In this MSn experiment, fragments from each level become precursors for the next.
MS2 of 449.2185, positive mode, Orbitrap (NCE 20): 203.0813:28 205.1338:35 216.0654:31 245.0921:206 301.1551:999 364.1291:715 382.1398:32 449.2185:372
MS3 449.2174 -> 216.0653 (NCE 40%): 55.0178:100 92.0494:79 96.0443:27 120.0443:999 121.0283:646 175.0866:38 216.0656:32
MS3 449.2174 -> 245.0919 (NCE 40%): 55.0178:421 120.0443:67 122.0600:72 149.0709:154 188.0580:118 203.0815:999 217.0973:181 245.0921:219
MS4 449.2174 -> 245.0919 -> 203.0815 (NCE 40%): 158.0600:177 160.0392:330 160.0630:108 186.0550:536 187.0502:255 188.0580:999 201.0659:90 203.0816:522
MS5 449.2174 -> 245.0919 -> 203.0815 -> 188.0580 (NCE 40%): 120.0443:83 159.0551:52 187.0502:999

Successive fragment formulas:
C25H29N4O4+ -(C13H19N3O)-> C12H10NO3+
C25H29N4O4+ -(C12H16N2O)-> C13H13N2O3+ -(C2H2O)-> C11H11N2O2+ -(CH3)-> C10H8N2O2+
- How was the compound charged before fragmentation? [M+H]+
- What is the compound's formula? C25H28N4O4
- Suggested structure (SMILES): COc1ccccc1-c1noc(CCCC(=O)Nc2ccc(C(=O)N3CCCCC3)cc2)n1
